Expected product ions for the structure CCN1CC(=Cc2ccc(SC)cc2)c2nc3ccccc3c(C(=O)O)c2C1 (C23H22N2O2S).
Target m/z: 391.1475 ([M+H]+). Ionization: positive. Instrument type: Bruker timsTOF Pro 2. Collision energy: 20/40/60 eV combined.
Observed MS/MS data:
strong (>30%): 391.1478 [C23H23N2O2S+] 137.0423 254.0987 180.0846
medium (5-30%): 346.0893 [C21H16NO2S+] 348.1038 [C21H18NO2S+] 299.0926 255.1035 [C19H13N+] 253.0908 122.0191 [C7H6S+] 330.0862 300.0933 298.0880 256.1099 [C19H14N+] 302.0986 [C20H16NS+] 257.1191 [C19H15N+] 287.0771 [C19H13NS+] 286.0704 [C19H12NS+] 225.0667 [C13H9N2O2+]
Collision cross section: 202.3
